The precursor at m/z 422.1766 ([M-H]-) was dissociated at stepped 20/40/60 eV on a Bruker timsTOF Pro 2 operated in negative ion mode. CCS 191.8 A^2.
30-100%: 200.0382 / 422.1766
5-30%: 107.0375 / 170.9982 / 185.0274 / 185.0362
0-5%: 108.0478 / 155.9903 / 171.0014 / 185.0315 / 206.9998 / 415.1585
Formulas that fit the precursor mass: C25H26FNO4 (-1.7 ppm), C20H29N3O5S (+2.6 ppm), C18H31F2N3O2S2 (+3.1 ppm), C15H27ClF5N5O (+3.4 ppm); 128 CHNOPSFCl formulas within 10 ppm
Proposed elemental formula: C20H29N3O5S
Looking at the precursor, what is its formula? C20H28N3O5S-
Which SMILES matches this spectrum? CCOc1ccc(S(=O)(=O)N2CCC(C(=O)NC3C(=O)NCCC3C)CC2)cc1
